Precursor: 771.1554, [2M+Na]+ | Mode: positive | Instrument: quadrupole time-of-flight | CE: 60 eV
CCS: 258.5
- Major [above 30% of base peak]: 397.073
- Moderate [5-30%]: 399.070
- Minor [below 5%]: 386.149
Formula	C19H16ClFN2O3
Rdbe	12
